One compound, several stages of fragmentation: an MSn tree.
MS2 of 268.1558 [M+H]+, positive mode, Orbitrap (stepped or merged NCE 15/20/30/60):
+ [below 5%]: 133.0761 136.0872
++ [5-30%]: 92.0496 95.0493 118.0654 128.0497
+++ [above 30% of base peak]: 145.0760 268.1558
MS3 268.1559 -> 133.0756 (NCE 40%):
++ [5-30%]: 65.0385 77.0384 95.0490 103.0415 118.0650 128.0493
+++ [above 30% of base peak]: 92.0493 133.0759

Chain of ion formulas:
C15H18N5+ -(C7H9N3)-> C8H9N2+
{"formula": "C15H17N5", "name": "4,6-dimethyl-N-[(1-methyl-1H-1,3-benzodiazol-2-yl)methyl]pyrimidin-2-amine", "smiles": "Cc1cc(C)nc(NCc2nc3ccccc3n2C)n1"}
